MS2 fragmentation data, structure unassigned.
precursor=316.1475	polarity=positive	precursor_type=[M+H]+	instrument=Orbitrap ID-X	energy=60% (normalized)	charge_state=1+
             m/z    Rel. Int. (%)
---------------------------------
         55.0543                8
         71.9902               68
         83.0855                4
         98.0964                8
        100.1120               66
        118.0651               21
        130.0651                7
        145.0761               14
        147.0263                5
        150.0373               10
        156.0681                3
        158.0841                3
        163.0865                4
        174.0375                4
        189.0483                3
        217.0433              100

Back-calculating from [M+H]+, 316.1475 - 1.0073 yields a neutral mass of 315.1402 Da.
At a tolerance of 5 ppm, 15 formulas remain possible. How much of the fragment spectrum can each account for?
C17H21N3OS -1.0 ppm, 100%
C9H23ClFN7S -1.9 ppm, 77%
C10H18FN9S +3.9 ppm, 68%
C14H22FN3O2S -4.6 ppm, 67%
Formula C17H21N3OS matches the most product ion signal (-1.0 ppm, 9 rings plus double bonds).
How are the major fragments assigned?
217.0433 C11H9N2OS+, loss of C6H13N
100.1120 C6H14N+, loss of C11H8N2OS
98.0964 C6H12N+, loss of C11H10N2OS
83.0855 C6H11+, loss of C11H11N3OS
55.0543 C4H7+, loss of C13H15N3OS
Likely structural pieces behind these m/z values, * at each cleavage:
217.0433 *C(=O)c1snc(-c2ccc(C)cc2)c1N
100.1120 *N1CCCC(C)C1
98.0964 *N1CCCC(C)C1
83.0855 *CCCC(C)C*
All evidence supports C17H21N3OS with the connectivity Cc1ccc(-c2nsc(C(=O)N3CCCC(C)C3)c2N)cc1.
